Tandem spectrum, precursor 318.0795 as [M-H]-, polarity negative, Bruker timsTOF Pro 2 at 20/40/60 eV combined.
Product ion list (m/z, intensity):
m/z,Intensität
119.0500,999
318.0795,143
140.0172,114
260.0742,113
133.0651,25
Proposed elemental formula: C16H17NO4S. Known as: 2-(4-{1-[2-(thiophen-3-yl)acetamido]ethyl}phenoxy)acetic acid. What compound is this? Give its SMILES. CC(NC(=O)Cc1ccsc1)c1ccc(OCC(=O)O)cc1.
